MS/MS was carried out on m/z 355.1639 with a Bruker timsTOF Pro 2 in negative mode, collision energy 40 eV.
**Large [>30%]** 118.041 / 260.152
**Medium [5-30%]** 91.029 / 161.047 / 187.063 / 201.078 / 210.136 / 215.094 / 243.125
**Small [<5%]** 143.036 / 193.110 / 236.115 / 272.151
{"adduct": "[M-H]-", "neutral_mass": "356.1709", "precursor_ion": "C16H19N8O2-", "fragments": "260.152 C13H18N5O-, 243.125 C13H15N4O-, 215.094 C11H11N4O-, 210.136 C9H16N5O-, 201.078 C10H9N4O-, 187.063 C9H7N4O-, 161.047 C7H5N4O-, 118.041 C6H4N3-", "formula": "C16H20N8O2", "rdbe": "11", "groups": "amide; imidazole", "smiles": "CC(C)C(CCNC(=O)c1c[nH]nn1)NC(=O)c1cnc2cccnn12", "name": "N-[(3R)-4-methyl-1-[(1H-1,2,3-triazol-4-yl)formamido]pentan-3-yl]imidazo[1,2-b]pyridazine-3-carboxamide"}
